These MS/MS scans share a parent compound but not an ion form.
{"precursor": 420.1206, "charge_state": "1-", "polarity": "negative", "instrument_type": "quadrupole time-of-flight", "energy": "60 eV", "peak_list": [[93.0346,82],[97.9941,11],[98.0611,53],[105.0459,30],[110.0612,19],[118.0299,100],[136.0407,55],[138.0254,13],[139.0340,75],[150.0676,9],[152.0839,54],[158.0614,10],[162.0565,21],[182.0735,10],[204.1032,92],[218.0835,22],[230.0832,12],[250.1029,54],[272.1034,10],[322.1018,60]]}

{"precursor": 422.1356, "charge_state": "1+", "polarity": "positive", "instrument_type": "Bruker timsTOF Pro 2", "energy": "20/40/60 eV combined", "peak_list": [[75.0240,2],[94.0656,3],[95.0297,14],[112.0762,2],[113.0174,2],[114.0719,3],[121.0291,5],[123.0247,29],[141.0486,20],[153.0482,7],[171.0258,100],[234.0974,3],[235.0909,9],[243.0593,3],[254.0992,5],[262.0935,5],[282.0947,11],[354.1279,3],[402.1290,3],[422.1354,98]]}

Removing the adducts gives 421.1279 from 420.1206 as [M-H]-, 421.1283 from 422.1356 as [M+H]+.
{"formula": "C20H21F2N3O3S", "fragments": "from the [M+H]+ precursor, 402.1290 C20H21FN3O3S+, 254.0992 C13H14F2NO2+, 153.0482 C7H9N2S+, 141.0486 C6H9N2S+", "smiles": "O=C(Nc1nc(C2CC2)cs1)C1CCCN(C(=O)c2ccccc2OC(F)F)C1", "name": "N-(4-cyclopropyl-1,3-thiazol-2-yl)-1-[2-(difluoromethoxy)benzoyl]piperidine-3-carboxamide"}
